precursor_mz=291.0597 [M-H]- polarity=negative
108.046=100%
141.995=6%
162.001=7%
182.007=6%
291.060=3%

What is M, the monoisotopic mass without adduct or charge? 292.0671
Which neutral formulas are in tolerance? C11H11F3N2O4 (-0.4 ppm), C12H12F4N2S (+4.3 ppm), C12H18FO3PS (-9.8 ppm); 56 CHNOPSFCl formulas within 10 ppm
Q: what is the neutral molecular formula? C11H11F3N2O4
Which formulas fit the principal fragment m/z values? 182.007 C5H3F3NO3-; 162.001 C5H2F2NO3-; 108.046 C6H6NO-
Translate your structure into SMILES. O=C(O)CC(NC(=O)c1cc(C2CC2)on1)C(F)(F)F
Which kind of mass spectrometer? Bruker timsTOF Pro 2
Collision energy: 20 eV
Collision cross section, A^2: 215.6
